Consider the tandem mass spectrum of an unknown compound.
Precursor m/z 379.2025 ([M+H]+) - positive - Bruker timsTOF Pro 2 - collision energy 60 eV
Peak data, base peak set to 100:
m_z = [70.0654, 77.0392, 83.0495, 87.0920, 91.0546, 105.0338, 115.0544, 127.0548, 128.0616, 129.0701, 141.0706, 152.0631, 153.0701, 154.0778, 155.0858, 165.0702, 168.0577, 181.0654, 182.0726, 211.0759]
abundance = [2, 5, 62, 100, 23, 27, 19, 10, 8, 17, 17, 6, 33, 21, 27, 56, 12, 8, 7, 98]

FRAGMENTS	211.0759 C14H11O2+; 165.0702 C13H9+; 153.0701 C12H9+; 87.0920 C4H11N2+; 83.0495 C5H7O+
DIAGNOSTIC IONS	105.0338 = benzoyl, 91.0546 = benzyl/tropylium, 77.0392 = phenyl
FORMULA	C23H26N2O3
SMILES	CC1CC1C(=O)N1CCN(C(=O)c2cc(Cc3ccccc3)ccc2O)CC1
